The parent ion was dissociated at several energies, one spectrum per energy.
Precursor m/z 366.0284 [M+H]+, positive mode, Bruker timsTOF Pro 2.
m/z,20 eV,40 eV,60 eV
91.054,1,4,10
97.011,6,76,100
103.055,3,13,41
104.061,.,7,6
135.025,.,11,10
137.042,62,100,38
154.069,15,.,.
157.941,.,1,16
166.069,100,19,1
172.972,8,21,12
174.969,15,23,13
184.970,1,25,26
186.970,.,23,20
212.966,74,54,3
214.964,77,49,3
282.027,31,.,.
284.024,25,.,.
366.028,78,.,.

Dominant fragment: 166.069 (C9H12NS+) at low energy, 97.011 (C5H5S+) at high energy.
- Annotated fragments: 212.966 C7H6BrN2O+, 184.970 C6H6BrN2+, 172.972 C5H6BrN2+, 166.069 C9H12NS+, 154.069 C8H12NS+, 137.042 C8H9S+, 135.025 C8H7S+, 97.011 C5H5S+
- What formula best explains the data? C15H16BrN3OS
- Any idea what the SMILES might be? O=C(CN1CCCC1c1cccs1)Nc1ccc(Br)cn1
